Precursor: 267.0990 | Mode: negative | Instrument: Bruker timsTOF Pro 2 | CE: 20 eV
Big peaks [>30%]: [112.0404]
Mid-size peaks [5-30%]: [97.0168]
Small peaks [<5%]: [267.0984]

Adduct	[M-H]-
Neutral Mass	268.1059
Candidate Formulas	C18H14F2 (-0.3 ppm), C8H12F4N6 (+1.2 ppm), C12H16N2O5 (+1.3 ppm); 22 CHNOPSFCl formulas within 10 ppm
Formula	C12H16N2O5
Precursor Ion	C12H15N2O5-
Fragments	112.0404 C5H6NO2-; 97.0168 C4H3NO2-
Rdbe	6
Smiles	C(C)(C(=O)O)N(C(=O)c1cc(COC)on1)C1CC1
Name	2-{N-cyclopropyl-1-[5-(methoxymethyl)-1,2-oxazol-3-yl]formamido}propanoic acid
